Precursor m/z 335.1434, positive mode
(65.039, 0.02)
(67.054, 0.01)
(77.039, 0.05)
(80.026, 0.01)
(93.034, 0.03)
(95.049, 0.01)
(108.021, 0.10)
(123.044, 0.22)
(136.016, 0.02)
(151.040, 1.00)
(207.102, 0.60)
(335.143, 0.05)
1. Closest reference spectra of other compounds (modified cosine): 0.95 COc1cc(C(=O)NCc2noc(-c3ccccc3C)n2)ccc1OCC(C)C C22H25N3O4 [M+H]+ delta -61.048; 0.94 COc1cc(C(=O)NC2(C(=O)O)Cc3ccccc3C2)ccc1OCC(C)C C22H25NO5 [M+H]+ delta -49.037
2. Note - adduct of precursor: [M+H]+
3. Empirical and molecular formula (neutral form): C17H22N2O3S
4. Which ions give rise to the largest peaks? 207.102 C12H15O3+, 151.040 C8H7O3+, 123.044 C7H7O2+, 77.039 C6H5+
5. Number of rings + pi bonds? 8
6. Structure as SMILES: COc1cc(C(=O)NCc2nc(C)cs2)ccc1OCC(C)C
7. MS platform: Bruker timsTOF Pro 2
8. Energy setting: 20/40/60 eV combined
9. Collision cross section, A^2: 189.3
